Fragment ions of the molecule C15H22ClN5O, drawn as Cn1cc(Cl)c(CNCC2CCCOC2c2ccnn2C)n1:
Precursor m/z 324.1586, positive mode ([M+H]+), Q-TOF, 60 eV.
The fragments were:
> 67.042 / 6
> 95.061 / 7
> 101.003 / 5
> 102.011 / 6
> 121.076 / 7
> 122.084 / 4
> 129.022 / 100
Collision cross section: 172.7
